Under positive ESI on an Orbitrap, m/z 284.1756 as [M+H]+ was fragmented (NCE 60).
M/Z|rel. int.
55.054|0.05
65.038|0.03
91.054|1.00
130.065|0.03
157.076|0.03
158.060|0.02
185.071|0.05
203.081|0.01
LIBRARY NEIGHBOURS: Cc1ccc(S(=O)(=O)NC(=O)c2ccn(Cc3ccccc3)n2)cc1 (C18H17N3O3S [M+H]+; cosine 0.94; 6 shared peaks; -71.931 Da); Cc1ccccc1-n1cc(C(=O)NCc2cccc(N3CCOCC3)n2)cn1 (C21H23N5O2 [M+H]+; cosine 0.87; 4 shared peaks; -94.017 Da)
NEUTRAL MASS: 283.1685
FORMULA: C17H21N3O
PRECURSOR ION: C17H22N3O+
SMILES: CC1(C)CCCN1C(=O)c1ccn(Cc2ccccc2)n1
